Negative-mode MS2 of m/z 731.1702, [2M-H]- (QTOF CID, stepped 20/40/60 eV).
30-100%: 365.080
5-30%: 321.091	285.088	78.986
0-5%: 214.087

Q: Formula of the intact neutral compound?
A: C16H18N2O6S
Q: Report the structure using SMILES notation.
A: CN(Cc1ccc(C(=O)O)cc1)C(=O)c1ccc(CNS(C)(=O)=O)o1
